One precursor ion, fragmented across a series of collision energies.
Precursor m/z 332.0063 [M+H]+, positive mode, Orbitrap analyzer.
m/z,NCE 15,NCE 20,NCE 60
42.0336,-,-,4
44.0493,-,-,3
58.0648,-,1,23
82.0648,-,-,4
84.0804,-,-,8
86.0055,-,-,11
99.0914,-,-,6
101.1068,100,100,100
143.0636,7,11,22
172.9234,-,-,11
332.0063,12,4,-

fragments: 172.9234 C5H2BrO2+; 143.0636 C6H11N2S+; 101.1068 C5H13N2+; 86.0055 C3H4NS+; 58.0648 C3H8N+
formula: C11H14BrN3O2S
smiles: CN1CCN(C(=S)NC(=O)c2ccc(Br)o2)CC1
